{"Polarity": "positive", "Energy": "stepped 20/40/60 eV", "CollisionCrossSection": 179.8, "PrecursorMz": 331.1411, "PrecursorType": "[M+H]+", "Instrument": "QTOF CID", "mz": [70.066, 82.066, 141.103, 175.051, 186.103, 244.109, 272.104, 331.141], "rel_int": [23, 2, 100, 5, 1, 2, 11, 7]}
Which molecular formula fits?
C16H18N4O4
2D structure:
CNC(=O)C1CCCN1Cc1nc(-c2ccc3c(c2)OCO3)no1
